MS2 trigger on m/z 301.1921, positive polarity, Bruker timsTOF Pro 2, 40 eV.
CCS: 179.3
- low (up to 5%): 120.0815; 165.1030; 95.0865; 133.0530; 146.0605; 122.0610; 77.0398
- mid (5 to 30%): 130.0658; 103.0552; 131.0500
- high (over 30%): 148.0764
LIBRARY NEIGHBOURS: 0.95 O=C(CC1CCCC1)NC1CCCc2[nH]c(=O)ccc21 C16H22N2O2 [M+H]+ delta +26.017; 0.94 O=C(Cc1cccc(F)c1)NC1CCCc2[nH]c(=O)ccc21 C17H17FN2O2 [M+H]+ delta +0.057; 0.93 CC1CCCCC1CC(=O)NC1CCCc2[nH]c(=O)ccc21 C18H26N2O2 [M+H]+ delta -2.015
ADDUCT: [M+H]+
NEUTRAL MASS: 300.1838
FORMULA: C18H24N2O2
FRAGMENTS: 148.0764 C9H10NO+, 130.0658 C9H8N+, 103.0552 C8H7+
RDBE: 8
SMILES: O=C(CC(C1CC1)C1CC1)NC1CCCc2[nH]c(=O)ccc21
